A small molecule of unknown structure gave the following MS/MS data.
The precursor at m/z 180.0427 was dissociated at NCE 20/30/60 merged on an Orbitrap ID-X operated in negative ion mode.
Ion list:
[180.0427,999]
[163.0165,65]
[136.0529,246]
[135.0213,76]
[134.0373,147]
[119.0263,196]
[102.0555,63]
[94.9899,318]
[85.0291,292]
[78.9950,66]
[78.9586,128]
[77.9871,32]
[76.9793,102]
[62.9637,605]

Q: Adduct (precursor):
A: [M-H]-
Q: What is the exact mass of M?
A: 181.0504
Q: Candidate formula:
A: C5H12NO4P
Q: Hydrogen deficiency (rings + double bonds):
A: 1
Q: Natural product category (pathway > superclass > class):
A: Amino acids and Peptides; Small peptides; Aminoacids
Q: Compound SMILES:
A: CP(=O)(O)CCC(N)C(=O)O
Q: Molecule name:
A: Phosphinothricin
Q: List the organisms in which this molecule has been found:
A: Streptomyces hygroscopicus, Streptomyces viridochromogenes
